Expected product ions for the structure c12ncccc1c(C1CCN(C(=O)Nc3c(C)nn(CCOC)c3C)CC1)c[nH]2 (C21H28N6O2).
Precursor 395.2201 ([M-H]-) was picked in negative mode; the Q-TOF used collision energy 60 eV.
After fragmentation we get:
117.0454/4
143.0629/46
156.0691/22
200.1202/100
CCS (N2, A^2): 194.8
